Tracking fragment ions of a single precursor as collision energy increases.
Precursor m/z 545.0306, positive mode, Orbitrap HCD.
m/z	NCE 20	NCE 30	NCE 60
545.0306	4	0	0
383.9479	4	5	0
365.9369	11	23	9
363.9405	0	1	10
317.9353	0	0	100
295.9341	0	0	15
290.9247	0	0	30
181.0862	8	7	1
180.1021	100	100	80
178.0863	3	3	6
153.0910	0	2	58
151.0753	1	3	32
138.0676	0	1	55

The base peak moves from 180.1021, C10H14NO2+, at the lowest energy to 317.9353, C12H4Cl2F2NOS+, at the highest.
1. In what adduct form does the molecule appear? [M+H]+
2. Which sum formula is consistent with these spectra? C23H17Cl2F3N2O4S
3. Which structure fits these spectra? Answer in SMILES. COc1cc2c(cc1OC)CN(C(=O)c1c(Sc3c(Cl)cccc3Cl)cc(C(F)(F)F)[nH]c1=O)C2
